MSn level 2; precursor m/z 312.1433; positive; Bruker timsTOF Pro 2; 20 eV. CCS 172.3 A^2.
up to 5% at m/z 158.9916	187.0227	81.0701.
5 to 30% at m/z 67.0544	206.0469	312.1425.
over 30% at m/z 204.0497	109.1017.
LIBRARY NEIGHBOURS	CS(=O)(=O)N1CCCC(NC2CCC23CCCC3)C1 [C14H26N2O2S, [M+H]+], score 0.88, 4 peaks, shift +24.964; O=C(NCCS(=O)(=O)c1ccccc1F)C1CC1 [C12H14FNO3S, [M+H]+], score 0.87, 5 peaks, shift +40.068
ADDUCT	[M+H]+
NEUTRAL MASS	311.1355
CANDIDATE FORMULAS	C14H16F3N5 (+0.8 ppm), C16H22FNO2S (+1.6 ppm), C11H23ClFN5S (+4.3 ppm), C16H25NOS2 (-5.6 ppm), C9H19F2N7OS (+6.5 ppm); 25 CHNOPSFCl formulas within 10 ppm
FORMULA	C16H22FNO2S
FRAGMENTS	204.0497 C8H11FNO2S+; 109.1017 C8H13+; 67.0544 C5H7+
GROUPS	sulfone; secondary amine; benzene ring; aryl fluoride
SMILES	O=S(=O)(CCNC1(C2CCC2)CCC1)c1ccc(F)cc1
